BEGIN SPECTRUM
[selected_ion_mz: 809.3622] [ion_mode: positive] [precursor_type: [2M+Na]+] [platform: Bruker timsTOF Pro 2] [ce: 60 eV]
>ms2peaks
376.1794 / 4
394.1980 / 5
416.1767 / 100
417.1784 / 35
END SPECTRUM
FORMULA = C23H24FN3O2
FRAGMENTS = 376.1794 C21H24FN3NaO+
SMILES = Cc1cc(C(=O)N2CCC(c3ccccc3)C(CO)C2)nn1-c1ccc(F)cc1
